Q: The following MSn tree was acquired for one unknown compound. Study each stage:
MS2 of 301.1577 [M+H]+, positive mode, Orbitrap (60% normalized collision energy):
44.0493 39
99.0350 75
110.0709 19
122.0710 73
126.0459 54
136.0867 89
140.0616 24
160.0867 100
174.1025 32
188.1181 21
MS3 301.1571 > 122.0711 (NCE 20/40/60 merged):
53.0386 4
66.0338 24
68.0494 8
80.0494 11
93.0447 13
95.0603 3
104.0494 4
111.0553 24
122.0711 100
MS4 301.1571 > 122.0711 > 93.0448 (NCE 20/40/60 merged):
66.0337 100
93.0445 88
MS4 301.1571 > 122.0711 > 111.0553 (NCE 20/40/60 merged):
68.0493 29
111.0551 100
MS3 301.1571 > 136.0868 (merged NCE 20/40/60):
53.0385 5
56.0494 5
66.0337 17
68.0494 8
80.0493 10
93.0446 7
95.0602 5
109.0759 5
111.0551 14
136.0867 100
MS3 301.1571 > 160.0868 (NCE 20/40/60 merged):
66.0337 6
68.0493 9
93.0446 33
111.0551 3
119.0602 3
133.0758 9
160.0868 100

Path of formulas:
C15H18FN6+ -(C9H10FN3)-> C6H8N3+ -(CH3N)-> C5H5N2+
C15H18FN6+ -(C8H8FN3)-> C7H10N3+
C15H18FN6+ -(C6H8FN3)-> C9H10N3+
FORMULA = C15H17FN6
NAME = 2-[5-(5-fluoropyrimidin-4-yl)-octahydropyrrolo[3,4-c]pyrrol-2-yl]-4-methylpyrimidine
SMILES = Cc1ccnc(N2CC3CN(c4ncncc4F)CC3C2)n1
